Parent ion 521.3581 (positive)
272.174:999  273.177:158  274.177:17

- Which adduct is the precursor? [2M+Na]+
- What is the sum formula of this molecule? C14H23N3O
- Annotate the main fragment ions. 272.174 C14H23N3NaO+
- Ring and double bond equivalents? 5
- Instrument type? Bruker timsTOF Pro 2
- Collision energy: 20 eV
- Collision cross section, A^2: 239.4
